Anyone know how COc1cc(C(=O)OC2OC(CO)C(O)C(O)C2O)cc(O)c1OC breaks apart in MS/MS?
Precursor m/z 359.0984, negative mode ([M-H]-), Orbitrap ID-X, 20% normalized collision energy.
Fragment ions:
• 182.0220/13 C8H6O5-
• 197.0451/100 C9H9O5-
